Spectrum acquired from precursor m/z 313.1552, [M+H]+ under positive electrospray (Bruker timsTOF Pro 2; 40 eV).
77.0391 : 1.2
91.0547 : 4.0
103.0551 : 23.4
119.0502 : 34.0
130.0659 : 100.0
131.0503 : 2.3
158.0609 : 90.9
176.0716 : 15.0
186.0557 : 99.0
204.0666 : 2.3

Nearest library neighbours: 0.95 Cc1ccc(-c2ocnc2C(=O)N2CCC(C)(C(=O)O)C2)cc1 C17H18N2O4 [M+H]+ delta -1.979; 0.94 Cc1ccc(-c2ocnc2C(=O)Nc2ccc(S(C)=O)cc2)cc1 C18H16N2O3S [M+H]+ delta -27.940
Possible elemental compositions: C18H20N2O3 (+1.7 ppm), C10H24N4O5S (+3.8 ppm), C18H20F4 (-7.0 ppm), C15H24N2O3S (-9.1 ppm); 37 CHNOPSFCl formulas within 10 ppm
Formula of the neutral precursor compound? C18H20N2O3
Degrees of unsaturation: 10
Structure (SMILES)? Cc1ccc(-c2ocnc2C(=O)N2CCC3(CCOC3)C2)cc1
